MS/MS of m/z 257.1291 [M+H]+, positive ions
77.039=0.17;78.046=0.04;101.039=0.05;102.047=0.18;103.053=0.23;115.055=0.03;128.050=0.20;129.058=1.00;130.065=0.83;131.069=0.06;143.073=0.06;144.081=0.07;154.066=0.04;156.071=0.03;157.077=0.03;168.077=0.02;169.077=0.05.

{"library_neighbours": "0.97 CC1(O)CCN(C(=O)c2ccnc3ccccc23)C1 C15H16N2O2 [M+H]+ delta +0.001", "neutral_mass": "256.1212", "candidate_formulas": "C10H19F3N2S (-1.1 ppm), C7H18ClFN6O (+1.4 ppm), C6H18FN6O2P (+2.1 ppm), C15H16N2O2 (+2.5 ppm); 18 CHNOPSFCl formulas within 10 ppm", "formula": "C15H16N2O2", "diagnostic_ions": "77.039 = phenyl", "rdbe": "9", "groups": "amide; methoxy; benzene ring; pyridine; pyrrolidine", "smiles": "COC1CCN(C(=O)c2ccnc3ccccc23)C1", "instrument": "Bruker timsTOF Pro 2", "collision_energy": "60 eV", "ccs": "160.4"}
